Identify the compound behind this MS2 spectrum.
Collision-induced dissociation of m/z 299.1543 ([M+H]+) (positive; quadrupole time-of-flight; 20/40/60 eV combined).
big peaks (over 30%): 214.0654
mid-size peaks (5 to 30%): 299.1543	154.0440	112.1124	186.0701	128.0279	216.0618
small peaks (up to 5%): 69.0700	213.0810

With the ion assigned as [M+H]+, the free molecule has mass 299.1543 - 1.0073 = 298.1470.
We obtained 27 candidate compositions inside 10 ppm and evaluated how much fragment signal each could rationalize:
C13H22N4O2S +2.3 ppm, 96%
C11H27N2O3PS -3.3 ppm, 96%
C12H24ClFN2O3 +3.6 ppm, 96%
C12H27ClN2O2S -3.9 ppm, 96%
C11H24FN2O4P +4.2 ppm, 96%
Tied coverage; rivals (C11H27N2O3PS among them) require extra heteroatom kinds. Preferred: C13H22N4O2S, +2.3 ppm, RDBE 5.
Here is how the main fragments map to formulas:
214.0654 C8H12N3O2S+, loss of C5H11N
186.0701 C7H12N3OS+, loss of C6H11NO
154.0440 C6H8N3S+, loss of C7H15NO2
128.0279 C4H6N3S+, loss of C9H17NO2
112.1124 C7H14N+, loss of C6H9N3O2S
Possible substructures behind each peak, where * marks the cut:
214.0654 *C(=O)C(C)Sc1nncn1CCOC
186.0701 *C(C)Sc1nncn1CCOC
154.0440 *CCn1cnnc1SC(*)C
The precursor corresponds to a C13H22N4O2S species with structure COCCn1cnnc1SC(C)C(=O)NC1CCCC1.
